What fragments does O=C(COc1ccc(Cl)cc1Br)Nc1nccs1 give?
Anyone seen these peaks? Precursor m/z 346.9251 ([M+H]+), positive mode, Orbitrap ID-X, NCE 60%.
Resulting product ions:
58.9947:5 86.0055:11[C3H4NS+] 99.0133:4 100.0085:100[C3H4N2S+] 101.0164:15[C3H5N2S+] 112.0070:11[C6H5Cl+] 113.0163:52[C4H5N2S+] 126.9956:17[C4H3N2OS+]
